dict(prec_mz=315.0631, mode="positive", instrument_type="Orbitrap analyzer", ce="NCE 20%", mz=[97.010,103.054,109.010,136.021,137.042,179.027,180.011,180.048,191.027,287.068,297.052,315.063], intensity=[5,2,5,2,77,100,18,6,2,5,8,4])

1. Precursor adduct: [M+H]+
2. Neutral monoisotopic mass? 314.0548
3. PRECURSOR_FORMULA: C16H15N2OS2+
4. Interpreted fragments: 297.052 C16H13N2S2+, 287.068 C15H15N2S2+, 180.048 C9H10NOS+, 179.027 C8H7N2OS+, 137.042 C8H9S+
5. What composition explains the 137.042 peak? C8H9S+
6. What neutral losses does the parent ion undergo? H2O (water) to 297.052; CO (carbon monoxide) to 287.068
7. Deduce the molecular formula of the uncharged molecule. C16H14N2OS2
8. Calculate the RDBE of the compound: 11
9. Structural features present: amide, benzene ring, thiophene, thiazole
10. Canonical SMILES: O=C(NCC1(c2ccsc2)CC1)c1nc2ccccc2s1
